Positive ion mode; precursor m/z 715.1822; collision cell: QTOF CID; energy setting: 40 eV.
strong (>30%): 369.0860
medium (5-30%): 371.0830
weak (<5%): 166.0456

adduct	[2M+Na]+
formula	C15H17F3N2O2S
fragments	166.0456 C4H8F3NNaO+
smiles	FC(F)(F)C(O)CCNC(=O)NC(C)c1csc2ccccc12
